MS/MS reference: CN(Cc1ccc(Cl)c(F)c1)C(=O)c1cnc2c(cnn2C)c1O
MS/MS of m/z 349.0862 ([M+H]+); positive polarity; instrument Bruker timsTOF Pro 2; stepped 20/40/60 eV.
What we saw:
93.0457 7
107.0305 8 C7H4F+
116.9909 3
120.0564 4
132.0565 4
143.0067 100 C7H5ClF+
148.0510 5 C7H6N3O+
162.0667 5 C8H8N3O+
174.0487 25 C8H10ClFN+
176.0463 73 C8H6N3O2+
189.0776 5 C9H9N4O+
292.0651 11
349.0874 12 C16H15ClFN4O2+
